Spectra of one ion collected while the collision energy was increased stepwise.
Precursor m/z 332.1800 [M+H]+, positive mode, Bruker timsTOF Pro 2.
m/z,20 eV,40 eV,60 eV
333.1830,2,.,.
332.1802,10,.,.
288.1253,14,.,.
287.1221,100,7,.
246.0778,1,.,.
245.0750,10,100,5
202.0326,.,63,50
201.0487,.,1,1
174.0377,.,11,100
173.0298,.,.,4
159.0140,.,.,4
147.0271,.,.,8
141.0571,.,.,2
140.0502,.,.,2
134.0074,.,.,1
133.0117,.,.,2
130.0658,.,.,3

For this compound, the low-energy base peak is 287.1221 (C16H19N2OS+) and the high-energy base peak is 174.0377 (C10H8NS+).
fragments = 287.1221 C16H19N2OS+, 245.0750 C13H13N2OS+, 202.0326 C11H8NOS+, 174.0377 C10H8NS+
formula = C18H25N3OS
smiles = Cc1csc(-c2ccc(C(=O)N(CCN(C)C)C(C)C)cc2)n1
